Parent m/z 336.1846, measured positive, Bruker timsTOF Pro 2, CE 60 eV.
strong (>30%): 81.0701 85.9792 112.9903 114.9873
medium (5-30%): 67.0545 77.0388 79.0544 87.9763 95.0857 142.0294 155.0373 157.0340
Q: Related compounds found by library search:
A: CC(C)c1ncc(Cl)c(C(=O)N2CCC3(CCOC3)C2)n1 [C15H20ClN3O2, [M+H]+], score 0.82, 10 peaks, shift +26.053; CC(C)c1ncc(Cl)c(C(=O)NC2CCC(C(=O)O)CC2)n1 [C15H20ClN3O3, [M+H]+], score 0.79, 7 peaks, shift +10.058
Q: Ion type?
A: [M+H]+
Q: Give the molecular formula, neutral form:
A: C18H26ClN3O
Q: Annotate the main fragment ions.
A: 155.0373 C7H8ClN2+, 112.9903 C4H2ClN2+, 95.0857 C7H11+, 81.0701 C6H9+, 79.0544 C6H7+, 77.0388 C6H5+, 67.0545 C5H7+
Q: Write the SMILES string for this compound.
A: c1nc(C(C)C)nc(C(=O)N2CCCCC3CCCCC32)c1Cl
